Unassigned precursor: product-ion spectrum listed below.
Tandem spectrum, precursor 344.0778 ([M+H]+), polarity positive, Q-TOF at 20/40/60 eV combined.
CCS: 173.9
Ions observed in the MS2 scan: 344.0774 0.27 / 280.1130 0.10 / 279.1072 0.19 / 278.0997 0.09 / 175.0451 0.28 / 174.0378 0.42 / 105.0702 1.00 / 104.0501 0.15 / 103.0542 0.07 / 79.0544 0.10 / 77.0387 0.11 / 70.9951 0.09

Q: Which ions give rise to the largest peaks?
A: 175.0451 C10H9NS+, 174.0378 C10H8NS+, 105.0702 C8H9+
Q: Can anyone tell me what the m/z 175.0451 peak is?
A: C10H9NS+
Q: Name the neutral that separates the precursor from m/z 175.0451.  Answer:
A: C8H9O2S
Q: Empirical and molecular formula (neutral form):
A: C18H17NO2S2
Q: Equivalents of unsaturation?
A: 11
Q: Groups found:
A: sulfone; benzene ring; thiazole
Q: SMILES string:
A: Cc1cccc(CS(=O)(=O)Cc2csc(-c3ccccc3)n2)c1
